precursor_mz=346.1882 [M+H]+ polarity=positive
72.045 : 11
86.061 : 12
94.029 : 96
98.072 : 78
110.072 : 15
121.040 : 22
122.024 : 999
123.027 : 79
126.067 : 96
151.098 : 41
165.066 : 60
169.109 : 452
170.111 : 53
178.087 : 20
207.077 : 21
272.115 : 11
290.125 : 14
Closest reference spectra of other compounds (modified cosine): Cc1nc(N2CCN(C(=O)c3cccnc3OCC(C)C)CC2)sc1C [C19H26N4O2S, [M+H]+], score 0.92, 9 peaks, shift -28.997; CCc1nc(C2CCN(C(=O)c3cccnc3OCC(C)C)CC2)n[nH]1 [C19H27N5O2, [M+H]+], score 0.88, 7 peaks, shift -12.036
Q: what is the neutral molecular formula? C17H23N5O3
Main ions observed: 169.109 C7H13N4O+; 126.067 C5H8N3O+; 122.024 C6H4NO2+; 98.072 C4H8N3+; 94.029 C5H4NO+
Structure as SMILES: Cc1n[nH]c(C2CN(C(=O)c3cccnc3OCC(C)C)CCO2)n1
Instrument: Bruker timsTOF Pro 2
Energy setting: 40 eV
CCS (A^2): 179.8
